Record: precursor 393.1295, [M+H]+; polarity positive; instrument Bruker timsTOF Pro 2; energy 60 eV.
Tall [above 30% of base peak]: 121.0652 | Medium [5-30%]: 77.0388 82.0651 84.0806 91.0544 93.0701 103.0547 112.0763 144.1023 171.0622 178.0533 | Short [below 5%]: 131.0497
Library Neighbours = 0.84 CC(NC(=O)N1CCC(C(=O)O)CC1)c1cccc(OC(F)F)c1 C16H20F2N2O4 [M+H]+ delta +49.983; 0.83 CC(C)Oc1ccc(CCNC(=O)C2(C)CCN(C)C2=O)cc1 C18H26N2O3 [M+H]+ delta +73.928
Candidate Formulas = C16H22F2N2O5S (+1.2 ppm), C14H24F4N2O2S2 (+1.8 ppm), C17H15F3N6O2 (+3.5 ppm); 164 CHNOPSFCl formulas within 10 ppm
Formula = C16H22F2N2O5S
Fragments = 171.0622 C9H9F2O+, 144.1023 C7H14NO2+, 121.0652 C8H9O+, 112.0763 C6H10NO+, 103.0547 C8H7+, 93.0701 C7H9+, 84.0806 C5H10N+, 77.0388 C6H5+
Diagnostic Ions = 91.0544 = benzyl/tropylium; 84.0806 = tetrahydropyridinium (piperidine type); 77.0388 = phenyl
Smiles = COC(=O)C1CCN(S(=O)(=O)NC(C)c2ccc(OC(F)F)cc2)CC1
